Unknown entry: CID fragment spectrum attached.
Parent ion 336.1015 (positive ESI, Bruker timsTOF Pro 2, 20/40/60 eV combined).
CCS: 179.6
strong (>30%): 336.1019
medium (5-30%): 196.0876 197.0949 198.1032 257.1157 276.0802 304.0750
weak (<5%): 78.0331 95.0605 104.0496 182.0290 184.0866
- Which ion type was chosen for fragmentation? [M+H]+
- Which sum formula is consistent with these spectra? C15H17N3O4S
- Assigned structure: COC(=O)C1CCc2nnc(-c3cccc(S(C)(=O)=O)c3)n2C1
